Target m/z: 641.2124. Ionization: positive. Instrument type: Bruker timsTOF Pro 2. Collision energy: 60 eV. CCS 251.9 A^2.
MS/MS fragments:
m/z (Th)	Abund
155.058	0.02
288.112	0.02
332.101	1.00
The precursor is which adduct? [2M+Na]+
What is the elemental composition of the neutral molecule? C17H15N3O3
Annotate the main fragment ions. 332.101 C17H15N3NaO3+
Structure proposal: COc1ccc(NC(=O)c2cnc3c(C)cccn3c2=O)cc1
Chemical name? N-(4-methoxyphenyl)-9-methyl-4-oxo-4H-pyrido[1,2-a]pyrimidine-3-carboxamide
